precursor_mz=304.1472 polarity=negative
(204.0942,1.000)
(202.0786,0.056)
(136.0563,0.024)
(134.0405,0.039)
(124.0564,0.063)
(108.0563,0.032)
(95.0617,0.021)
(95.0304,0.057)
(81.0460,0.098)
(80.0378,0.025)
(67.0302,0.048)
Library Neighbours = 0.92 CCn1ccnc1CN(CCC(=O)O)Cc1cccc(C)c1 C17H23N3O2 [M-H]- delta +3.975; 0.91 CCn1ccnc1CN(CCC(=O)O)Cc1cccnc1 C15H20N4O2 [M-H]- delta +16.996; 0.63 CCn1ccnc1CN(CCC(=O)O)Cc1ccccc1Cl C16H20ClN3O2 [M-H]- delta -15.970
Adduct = [M-H]-
Formula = C16H20FN3O2
Fragments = 204.0942 C11H11FN3-, 202.0786 C11H9FN3-, 124.0564 C7H7FN-, 95.0304 C6H4F-, 81.0460 C4H5N2-
Name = 3-{[(1-ethyl-1H-imidazol-2-yl)methyl][(4-fluorophenyl)methyl]amino}propanoic acid
Smiles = CCn1ccnc1CN(CCC(=O)O)Cc1ccc(F)cc1
Instrument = Bruker timsTOF Pro 2
Collision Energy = 40 eV
Ccs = 170.3
